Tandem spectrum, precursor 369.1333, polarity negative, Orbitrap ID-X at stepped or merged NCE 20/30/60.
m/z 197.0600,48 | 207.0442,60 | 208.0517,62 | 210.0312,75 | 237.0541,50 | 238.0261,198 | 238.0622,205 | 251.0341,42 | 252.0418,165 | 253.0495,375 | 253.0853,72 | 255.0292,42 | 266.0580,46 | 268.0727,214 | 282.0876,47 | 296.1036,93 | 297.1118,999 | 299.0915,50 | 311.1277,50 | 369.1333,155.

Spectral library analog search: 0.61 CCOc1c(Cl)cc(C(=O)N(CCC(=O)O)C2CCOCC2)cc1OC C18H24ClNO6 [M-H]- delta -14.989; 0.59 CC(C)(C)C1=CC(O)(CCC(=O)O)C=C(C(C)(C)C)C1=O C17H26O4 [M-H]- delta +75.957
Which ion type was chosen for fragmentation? [M-H]-
Neutral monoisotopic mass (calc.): 370.1416
Formulas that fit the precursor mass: C10H15F5N10 (+1.2 ppm), C9H22F4N6O3S (-1.2 ppm), C14H19FN6O5 (+1.3 ppm), C21H22O6 (-2.9 ppm); 49 CHNOPSFCl formulas within 5 ppm
Empirical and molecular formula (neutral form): C21H22O6
Main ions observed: 311.1277 C19H19O4-, 299.0915 C17H15O5-, 297.1118 C18H17O4-, 296.1036 C18H16O4-, 282.0876 C17H14O4-, 268.0727 C16H12O4-, 266.0580 C16H10O4-, 253.0853 C16H13O3-
Calculate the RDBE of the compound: 11
Identify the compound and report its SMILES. CCOc1cc2c(C(=O)O)cc3ccc(OC)c(OCC)c3c2cc1OC
